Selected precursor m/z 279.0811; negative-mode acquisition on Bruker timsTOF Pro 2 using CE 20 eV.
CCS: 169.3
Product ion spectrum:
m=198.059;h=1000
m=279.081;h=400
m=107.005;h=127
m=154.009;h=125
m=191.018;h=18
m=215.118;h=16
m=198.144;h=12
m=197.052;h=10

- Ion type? [M-H]-
- Deduce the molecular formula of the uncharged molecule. C13H16N2O3S
- Putative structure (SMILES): C#CCNC(=O)Cc1ccc(S(=O)(=O)NCC)cc1
